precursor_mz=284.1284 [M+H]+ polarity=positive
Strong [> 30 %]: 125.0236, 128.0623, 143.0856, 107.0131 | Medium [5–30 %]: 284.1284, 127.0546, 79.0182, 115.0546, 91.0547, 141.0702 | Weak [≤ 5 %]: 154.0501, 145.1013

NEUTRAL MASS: 283.1208
FORMULA: C17H17NO3
PRECURSOR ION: C17H18NO3+
NAME: 5-({1-phenyl-2-azabicyclo[2.1.1]hexan-2-yl}methyl)furan-3-carboxylic acid
SMILES: N1(Cc2cc(C(=O)O)co2)CC2CC1(c1ccccc1)C2
INSTRUMENT: Bruker timsTOF Pro 2
COLLISION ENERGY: stepped 20/40/60 eV
CCS: 167.2
